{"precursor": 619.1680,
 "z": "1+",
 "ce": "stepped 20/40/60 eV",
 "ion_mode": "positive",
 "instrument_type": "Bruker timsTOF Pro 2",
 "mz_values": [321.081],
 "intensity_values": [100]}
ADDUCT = [2M+Na]+
FORMULA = C12H15FN4O2S
